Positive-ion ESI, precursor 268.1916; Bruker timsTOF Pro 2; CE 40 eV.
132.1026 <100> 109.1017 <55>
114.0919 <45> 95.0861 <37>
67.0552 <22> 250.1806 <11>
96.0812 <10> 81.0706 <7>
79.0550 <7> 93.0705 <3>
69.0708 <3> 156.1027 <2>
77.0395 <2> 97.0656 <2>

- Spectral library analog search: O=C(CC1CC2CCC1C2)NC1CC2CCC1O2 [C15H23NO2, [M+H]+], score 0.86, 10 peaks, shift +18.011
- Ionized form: [M+H]+
- Monoisotopic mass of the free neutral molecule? 267.1834
- Which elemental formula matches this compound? C15H25NO3
- Which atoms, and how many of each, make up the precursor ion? C15H26NO3+
- What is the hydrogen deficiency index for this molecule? 4
- Canonical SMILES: O=C(CC1CC2CCC1C2)N1C(CO)CCC1CO
- Proper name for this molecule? rac-2-{bicyclo[2.2.1]heptan-2-yl}-1-[(2R,5R)-2,5-bis(hydroxymethyl)pyrrolidin-1-yl]ethan-1-one
